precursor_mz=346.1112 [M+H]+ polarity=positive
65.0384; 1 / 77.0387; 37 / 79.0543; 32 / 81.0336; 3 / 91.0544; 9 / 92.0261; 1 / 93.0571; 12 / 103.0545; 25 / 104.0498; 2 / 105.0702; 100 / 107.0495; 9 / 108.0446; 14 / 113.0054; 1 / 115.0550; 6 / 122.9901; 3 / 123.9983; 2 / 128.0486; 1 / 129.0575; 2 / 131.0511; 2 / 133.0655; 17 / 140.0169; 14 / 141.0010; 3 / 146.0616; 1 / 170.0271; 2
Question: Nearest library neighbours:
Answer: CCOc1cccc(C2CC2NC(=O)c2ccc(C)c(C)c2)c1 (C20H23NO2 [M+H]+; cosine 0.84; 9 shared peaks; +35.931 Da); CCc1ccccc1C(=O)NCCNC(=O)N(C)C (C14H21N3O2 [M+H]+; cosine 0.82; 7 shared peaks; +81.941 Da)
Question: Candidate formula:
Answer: C18H19NO4S
Question: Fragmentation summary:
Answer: 140.0169 C6H6NOS+, 133.0655 C9H9O+, 107.0495 C7H7O+, 105.0702 C8H9+, 103.0545 C8H7+, 93.0571 C6H7N+, 79.0543 C6H7+, 77.0387 C6H5+
Question: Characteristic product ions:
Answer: 91.0544 = benzyl/tropylium; 77.0387 = phenyl
Question: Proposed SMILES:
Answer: CCS(=O)(=O)c1ccc(NC(=O)C2COc3ccccc3C2)cc1
Question: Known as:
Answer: N-[4-(ethanesulfonyl)phenyl]-3,4-dihydro-2H-1-benzopyran-3-carboxamide
Question: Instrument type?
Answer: Bruker timsTOF Pro 2
Question: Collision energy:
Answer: 60 eV
Question: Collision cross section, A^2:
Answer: 187.0
